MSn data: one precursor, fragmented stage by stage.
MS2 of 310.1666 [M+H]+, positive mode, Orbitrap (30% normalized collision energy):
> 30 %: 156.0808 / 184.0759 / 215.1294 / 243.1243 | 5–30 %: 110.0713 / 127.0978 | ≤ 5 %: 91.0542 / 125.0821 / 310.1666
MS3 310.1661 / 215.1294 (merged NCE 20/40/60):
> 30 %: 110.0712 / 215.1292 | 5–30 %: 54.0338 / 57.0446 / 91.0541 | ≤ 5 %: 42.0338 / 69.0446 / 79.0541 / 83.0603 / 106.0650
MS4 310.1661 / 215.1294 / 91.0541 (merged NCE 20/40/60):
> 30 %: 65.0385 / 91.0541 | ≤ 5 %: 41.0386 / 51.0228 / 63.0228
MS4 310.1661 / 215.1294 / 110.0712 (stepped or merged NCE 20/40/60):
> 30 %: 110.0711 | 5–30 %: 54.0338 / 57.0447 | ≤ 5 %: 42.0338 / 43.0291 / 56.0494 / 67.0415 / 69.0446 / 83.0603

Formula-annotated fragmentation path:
C17H20N5O+, minus C5H5NO gives C12H15N4+, minus C5H8N4 gives C7H7+
C17H20N5O+, minus C5H5NO gives C12H15N4+, minus C7H7N gives C5H8N3+
Best-fit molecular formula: C17H19N5O. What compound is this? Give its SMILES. Cn1cnc(CCNC(=O)C(c2ccccc2)n2cccc2)n1. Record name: N-[2-(1-methyl-1H-1,2,4-triazol-3-yl)ethyl]-2-phenyl-2-(1H-pyrrol-1-yl)acetamide.
